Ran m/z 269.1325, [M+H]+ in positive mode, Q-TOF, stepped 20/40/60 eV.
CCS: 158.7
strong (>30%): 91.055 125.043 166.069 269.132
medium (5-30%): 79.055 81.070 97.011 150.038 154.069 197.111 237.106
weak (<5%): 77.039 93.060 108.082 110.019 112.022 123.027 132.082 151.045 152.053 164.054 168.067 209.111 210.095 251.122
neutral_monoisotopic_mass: 268.1245
Assign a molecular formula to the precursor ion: C13H21N2O2S+
Exercise: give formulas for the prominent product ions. 197.111 C10H17N2S+, 166.069 C9H12NS+, 125.043 C7H9S+
What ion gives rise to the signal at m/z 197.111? C10H17N2S+
What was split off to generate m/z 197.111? C3H4O2
Predicted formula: C13H20N2O2S
Sum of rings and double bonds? 5
Substructures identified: amide; methoxy; thiazole
Structure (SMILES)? COCC(=O)N(C)CC1CCCc2sc(C)nc21
